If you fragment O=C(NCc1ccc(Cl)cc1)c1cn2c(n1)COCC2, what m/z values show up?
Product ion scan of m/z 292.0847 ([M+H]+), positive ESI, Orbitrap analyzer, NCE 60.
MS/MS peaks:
79.029 ... 3 | 89.038 ... 6 | 98.999 ... 2 | 125.015 ... 100 | 125.034 ... 14 | 169.061 ... 30
